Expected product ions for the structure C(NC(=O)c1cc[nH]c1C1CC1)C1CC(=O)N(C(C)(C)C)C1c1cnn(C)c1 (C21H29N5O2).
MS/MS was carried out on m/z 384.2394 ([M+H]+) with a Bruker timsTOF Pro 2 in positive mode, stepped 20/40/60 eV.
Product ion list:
79.0546 [136] 106.0657 [863] 134.0610 [1000] 161.0719 [139] 166.0984 [159] 178.0984 [651] 222.1613 [423] 234.1611 [609]
